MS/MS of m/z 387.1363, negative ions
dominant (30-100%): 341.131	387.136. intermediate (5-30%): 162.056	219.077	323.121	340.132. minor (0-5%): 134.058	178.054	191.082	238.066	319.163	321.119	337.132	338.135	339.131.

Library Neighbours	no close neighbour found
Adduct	[M+HCOO]-
Formula	C19H19FN2O3
Groups	amide, alcohol, benzene ring, pyrrolidine, aryl fluoride
Smiles	C(=O)(c1cccc(C(=O)NC)c1)N1CC(O)CC1c1ccc(F)cc1
Name	3-[2-(4-fluorophenyl)-4-hydroxypyrrolidine-1-carbonyl]-N-methylbenzamide
Instrument	Bruker timsTOF Pro 2
Collision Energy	20 eV
Ccs	187.7
